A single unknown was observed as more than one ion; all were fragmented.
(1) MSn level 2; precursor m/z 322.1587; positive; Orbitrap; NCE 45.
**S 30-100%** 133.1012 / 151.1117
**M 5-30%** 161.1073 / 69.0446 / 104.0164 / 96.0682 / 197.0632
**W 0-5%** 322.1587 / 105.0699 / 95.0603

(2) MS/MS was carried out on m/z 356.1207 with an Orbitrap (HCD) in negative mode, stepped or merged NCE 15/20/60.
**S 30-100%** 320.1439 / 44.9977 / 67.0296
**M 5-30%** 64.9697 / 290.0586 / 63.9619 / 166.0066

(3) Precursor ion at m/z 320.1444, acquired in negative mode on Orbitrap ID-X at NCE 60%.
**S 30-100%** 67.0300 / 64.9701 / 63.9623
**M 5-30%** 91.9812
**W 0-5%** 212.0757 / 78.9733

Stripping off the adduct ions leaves 321.1514 from 322.1587 as [M+H]+; 321.1513 from 356.1207 as [M+Cl]-; 321.1517 from 320.1444 as [M-H]-.
{"formula": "C16H23N3O2S", "fragments": "from the [M+Cl]- precursor, 320.1439 C16H22N3O2S-, 67.0296 C3H3N2-, 64.9697 HO2S-, 63.9619 O2S-", "smiles": "Cc1cc(C)c(C)c(S(=O)(=O)NCCCn2ccnc2)c1C", "name": "N-(3-Imidazol-1-yl-propyl)-2,3,5,6-tetramethyl-benzenesulfonamide"}
